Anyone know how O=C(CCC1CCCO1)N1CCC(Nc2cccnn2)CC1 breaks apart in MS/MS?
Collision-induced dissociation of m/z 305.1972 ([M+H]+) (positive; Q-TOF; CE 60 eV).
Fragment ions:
• m/z=162.1039, ab=10
• m/z=134.0717, ab=13
• m/z=109.0650, ab=9
• m/z=108.0561, ab=9
• m/z=96.0561, ab=100
• m/z=85.0287, ab=47
• m/z=84.0810, ab=50
• m/z=82.0653, ab=15
• m/z=81.0699, ab=51
• m/z=81.0336, ab=12
• m/z=80.0500, ab=3
• m/z=79.0541, ab=41
• m/z=77.0381, ab=10
• m/z=71.0494, ab=5
• m/z=68.0496, ab=3
• m/z=67.0540, ab=7
CCS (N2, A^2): 165.9
